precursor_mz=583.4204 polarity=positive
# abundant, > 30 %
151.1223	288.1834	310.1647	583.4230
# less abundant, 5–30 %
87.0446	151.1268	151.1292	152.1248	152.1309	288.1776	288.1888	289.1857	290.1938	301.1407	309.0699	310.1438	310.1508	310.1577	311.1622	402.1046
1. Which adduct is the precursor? [2M+H]+
2. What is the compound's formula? C15H25N5O
3. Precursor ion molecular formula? C30H51N10O2+
4. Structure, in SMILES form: CCc1nn(C)c(CC)c1CNc1nnc(C(C)(C)C)o1
5. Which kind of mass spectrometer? Bruker timsTOF Pro 2
6. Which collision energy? 20 eV
7. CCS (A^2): 246.9
